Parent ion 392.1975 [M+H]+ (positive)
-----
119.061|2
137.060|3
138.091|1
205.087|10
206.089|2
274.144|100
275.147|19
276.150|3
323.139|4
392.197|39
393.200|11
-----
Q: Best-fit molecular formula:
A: C23H25N3O3
Q: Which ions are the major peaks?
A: 274.144 C16H20NO3+; 205.087 C12H13O3+
Q: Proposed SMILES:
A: c12ccccc1[nH]c(C1CCCN1Cc1ccc(OC(=O)C3CC3)c(OC)c1)n2
Q: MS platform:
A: Bruker timsTOF Pro 2
Q: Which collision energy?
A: 20 eV
Q: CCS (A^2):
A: 187.7
